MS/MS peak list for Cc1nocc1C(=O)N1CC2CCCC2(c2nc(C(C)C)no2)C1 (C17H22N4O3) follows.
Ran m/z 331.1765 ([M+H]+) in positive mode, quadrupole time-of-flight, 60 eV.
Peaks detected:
# tall (above 30% of base peak)
82.029 [C4H4NO+], 110.097 [C7H12N+]
# medium (5-30%)
81.071 [C6H9+], 93.071 [C7H9+], 110.024 [C5H4NO2+]
# short (below 5%)
79.055 [C6H7+], 91.054 [C7H7+], 108.081 [C7H10N+]
Ion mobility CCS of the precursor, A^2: 174.9
